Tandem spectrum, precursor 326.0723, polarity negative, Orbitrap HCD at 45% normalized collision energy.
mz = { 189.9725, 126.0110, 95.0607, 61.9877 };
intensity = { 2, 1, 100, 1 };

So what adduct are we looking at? [M-H]-
Formula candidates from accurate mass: C10H8F3N9O (-2.5 ppm), C14H18ClN3O2S (-3.8 ppm), C12H12ClF2N7 (-4.6 ppm); 35 CHNOPSFCl formulas within 5 ppm
Molecular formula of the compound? C14H18ClN3O2S
Structure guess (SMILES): Cc1cc(C)n(CC(C)NS(=O)(=O)c2ccc(Cl)cc2)n1
